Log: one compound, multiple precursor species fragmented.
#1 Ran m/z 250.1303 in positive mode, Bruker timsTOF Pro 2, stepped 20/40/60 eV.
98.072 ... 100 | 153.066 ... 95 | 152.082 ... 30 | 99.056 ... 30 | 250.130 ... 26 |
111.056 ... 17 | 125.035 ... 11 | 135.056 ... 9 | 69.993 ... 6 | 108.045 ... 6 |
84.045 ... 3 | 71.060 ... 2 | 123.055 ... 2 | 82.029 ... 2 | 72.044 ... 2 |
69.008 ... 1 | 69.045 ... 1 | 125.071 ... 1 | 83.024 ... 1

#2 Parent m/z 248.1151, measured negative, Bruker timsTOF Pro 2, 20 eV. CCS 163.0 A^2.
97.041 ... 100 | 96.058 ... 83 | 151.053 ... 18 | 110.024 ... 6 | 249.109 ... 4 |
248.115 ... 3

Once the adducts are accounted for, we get 249.1230 from 250.1303 as [M+H]+, 249.1224 from 248.1151 as [M-H]-.
- Formula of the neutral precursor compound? C11H15N5O2
- For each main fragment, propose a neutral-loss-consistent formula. from the [M-H]- precursor, 151.053 C7H7N2O2-, 110.024 C5H4NO2-, 97.041 C4H5N2O-, 96.058 C4H6N3-
- Can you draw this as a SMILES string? Cc1nc(C)n(CCC(=O)Nc2cc(C)on2)n1
